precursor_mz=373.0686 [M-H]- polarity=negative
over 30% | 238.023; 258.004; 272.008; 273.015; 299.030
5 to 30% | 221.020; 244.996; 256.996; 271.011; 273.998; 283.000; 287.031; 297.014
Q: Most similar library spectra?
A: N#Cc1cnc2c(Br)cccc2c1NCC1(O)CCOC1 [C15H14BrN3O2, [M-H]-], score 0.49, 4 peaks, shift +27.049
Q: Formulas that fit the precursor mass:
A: C15H14ClF3N4O2 (+0.4 ppm), C12H21Cl2FN4O2S (+3.3 ppm), C13H18F4N2O2S2 (+3.5 ppm), C14H18ClF3O6 (+3.9 ppm); 85 CHNOPSFCl formulas within 5 ppm
Q: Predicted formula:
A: C15H14ClF3N4O2
Q: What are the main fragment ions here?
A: 299.030 C12H7ClF3N4-; 287.031 C11H7ClF3N4-; 283.000 C11H3ClF3N4-; 273.015 C10H5ClF3N4-; 258.004 C10H4ClF3N3-
Q: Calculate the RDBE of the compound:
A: 9
Q: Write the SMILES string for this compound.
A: C(F)(F)(F)c1nc2c(Cl)c(C)[nH]c2c(N2CCOC(CO)C2)c1C#N
Q: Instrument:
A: Orbitrap ID-X
Q: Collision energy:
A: NCE 60%
